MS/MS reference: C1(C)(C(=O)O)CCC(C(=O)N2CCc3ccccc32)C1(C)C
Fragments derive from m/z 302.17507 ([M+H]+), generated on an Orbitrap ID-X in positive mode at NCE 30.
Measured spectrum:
strong (>30%): 146.06000 [C9H8NO+] 256.16946 [C17H22NO+] 284.16440 [C18H22NO2+]
weak (<5%): 148.07565 [C9H10NO+] 302.17496 [C18H24NO3+]
